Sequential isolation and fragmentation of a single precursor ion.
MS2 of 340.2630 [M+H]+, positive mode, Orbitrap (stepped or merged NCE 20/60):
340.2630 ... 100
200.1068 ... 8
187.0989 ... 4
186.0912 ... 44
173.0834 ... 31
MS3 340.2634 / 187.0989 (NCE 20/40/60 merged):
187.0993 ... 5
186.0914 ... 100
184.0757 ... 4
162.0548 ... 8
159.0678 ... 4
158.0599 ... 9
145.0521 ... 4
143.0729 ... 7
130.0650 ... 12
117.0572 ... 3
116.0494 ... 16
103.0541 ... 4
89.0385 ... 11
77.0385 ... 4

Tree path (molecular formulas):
C23H34NO+, minus C11H21 gives C12H13NO+
1. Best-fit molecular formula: C23H33NO
2. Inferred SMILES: CCCCC=CCCCCCCCc1cc(=O)c2ccccc2n1C
3. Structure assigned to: Evocarpine
4. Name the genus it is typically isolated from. Tetradium
